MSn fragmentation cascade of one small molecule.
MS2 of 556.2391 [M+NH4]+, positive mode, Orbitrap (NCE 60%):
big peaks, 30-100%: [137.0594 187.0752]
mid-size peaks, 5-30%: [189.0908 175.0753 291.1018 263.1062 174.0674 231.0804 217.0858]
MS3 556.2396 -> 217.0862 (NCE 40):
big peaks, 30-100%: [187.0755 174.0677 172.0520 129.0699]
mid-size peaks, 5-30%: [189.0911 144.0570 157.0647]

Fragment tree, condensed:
C26H38NO12+ -(C13H25NO9)-> C13H13O3+
What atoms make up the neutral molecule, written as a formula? C26H34O12
Structural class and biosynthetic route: Shikimates and Phenylpropanoids > Lignans > Arylnaphthalene and aryltetralin lignans
Record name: (+)-Cycloolivil glucoside
Best-matching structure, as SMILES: COc1cc2c(cc1O)C(c1ccc(OC3OC(CO)C(O)C(O)C3O)c(OC)c1)C(CO)C(O)(CO)C2
Found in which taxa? Stereospermum cylindricum
